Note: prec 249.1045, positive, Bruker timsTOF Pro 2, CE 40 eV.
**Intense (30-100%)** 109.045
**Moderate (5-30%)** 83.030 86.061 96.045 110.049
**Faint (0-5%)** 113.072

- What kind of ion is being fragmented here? [M+H]+
- Enter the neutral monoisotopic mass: 248.0961
- Which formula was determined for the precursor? C13H14FN2O2+
- Assigned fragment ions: 109.045 C7H6F+
- Identify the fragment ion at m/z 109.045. C7H6F+
- For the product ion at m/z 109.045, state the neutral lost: C6H8N2O2
- Peaks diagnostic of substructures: 109.045 = fluorobenzyl
- Top-ranked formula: C13H13FN2O2
- What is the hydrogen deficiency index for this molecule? 8
- Which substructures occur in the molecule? amide, benzene ring, aryl fluoride
- Structure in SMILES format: Cc1noc(C)c1NC(=O)Cc1ccccc1F
- Library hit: N-(3,5-dimethyl-1,2-oxazol-4-yl)-2-(2-fluorophenyl)acetamide
